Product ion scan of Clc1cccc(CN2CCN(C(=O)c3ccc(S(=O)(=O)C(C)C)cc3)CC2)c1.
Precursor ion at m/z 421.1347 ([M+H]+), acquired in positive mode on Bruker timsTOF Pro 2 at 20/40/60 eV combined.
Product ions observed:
125.015 (999, C7H6Cl+), 421.136 (814, C21H26ClN2O3S+), 121.029 (492), 211.043 (351, C10H11O3S+), 168.996 (264, C7H5O3S+), 89.039 (51, C7H5+), 93.034 (49), 173.084 (35), 238.052 (34, C11H12NO3S+), 104.026 (20)
